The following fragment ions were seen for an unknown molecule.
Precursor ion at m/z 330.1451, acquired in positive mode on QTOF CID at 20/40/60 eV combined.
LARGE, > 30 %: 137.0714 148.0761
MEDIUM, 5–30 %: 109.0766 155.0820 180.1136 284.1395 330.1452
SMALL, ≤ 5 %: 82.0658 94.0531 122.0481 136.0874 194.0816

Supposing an [M+H]+ ion, M works out to 330.1451 - 1.0073 = 329.1378 Da.
Against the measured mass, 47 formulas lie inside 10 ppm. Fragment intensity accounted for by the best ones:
C17H19N3O4 +0.8 ppm, 100%
C10H19N9O2S -1.3 ppm, 100%
C14H20FN3O5 -2.7 ppm, 100%
C12H20ClN7O2 +3.4 ppm, 100%
Coverage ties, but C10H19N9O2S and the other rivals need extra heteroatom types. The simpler C17H19N3O4 is right (+0.8 ppm; RDBE 10).
Fragment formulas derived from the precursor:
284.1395 C16H18N3O2+, loss of formic acid (or H2O + CO) (CH2O2)
180.1136 C9H14N3O+, loss of C8H6O3
148.0761 C9H10NO+, loss of C8H10N2O3
137.0714 C7H9N2O+, loss of C10H11NO3
109.0766 C6H9N2+, loss of C11H11NO4
Note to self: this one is CC(C)c1nc(C(=O)N2CCOc3ccccc3C2C(=O)O)c[nH]1, C17H19N3O4.
